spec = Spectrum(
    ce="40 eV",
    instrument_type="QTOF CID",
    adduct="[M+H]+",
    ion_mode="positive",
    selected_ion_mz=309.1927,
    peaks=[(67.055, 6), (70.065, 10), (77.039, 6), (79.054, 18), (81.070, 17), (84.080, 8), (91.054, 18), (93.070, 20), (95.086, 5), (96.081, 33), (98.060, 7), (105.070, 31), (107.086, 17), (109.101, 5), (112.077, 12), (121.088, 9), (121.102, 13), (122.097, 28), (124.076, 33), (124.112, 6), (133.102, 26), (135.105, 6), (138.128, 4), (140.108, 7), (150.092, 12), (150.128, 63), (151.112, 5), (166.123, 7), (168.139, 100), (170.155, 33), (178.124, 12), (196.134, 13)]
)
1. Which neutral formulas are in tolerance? C15H24N4O3 (+1.9 ppm), C13H29N2O4P (-3.5 ppm), C10H22F2N8O (-9.9 ppm); 15 CHNOPSFCl formulas within 10 ppm
2. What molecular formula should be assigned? C15H24N4O3
3. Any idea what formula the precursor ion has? C15H25N4O3+
4. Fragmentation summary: 170.155 C10H20NO+, 168.139 C10H18NO+, 150.128 C10H16N+, 124.076 C7H10NO+, 96.081 C6H10N+
5. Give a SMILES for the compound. Cc1nonc1CNC(=O)N1CCCC(CC2CCOC2)C1
